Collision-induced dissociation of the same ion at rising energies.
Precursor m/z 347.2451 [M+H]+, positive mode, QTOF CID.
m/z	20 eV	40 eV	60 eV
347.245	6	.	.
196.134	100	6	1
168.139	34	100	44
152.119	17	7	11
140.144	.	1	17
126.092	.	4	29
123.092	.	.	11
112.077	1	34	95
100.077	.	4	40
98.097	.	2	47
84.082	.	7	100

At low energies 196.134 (C11H18NO2+) dominates the spectrum; 84.082 (C5H10N+) does so at high energies.
formula	C19H30N4O2
name	1-{1-[3-(1H-imidazol-2-yl)piperidin-1-yl]-4-methyl-1-oxopentan-2-yl}piperidin-2-one
smiles	CC(C)CC(C(=O)N1CCCC(c2ncc[nH]2)C1)N1CCCCC1=O
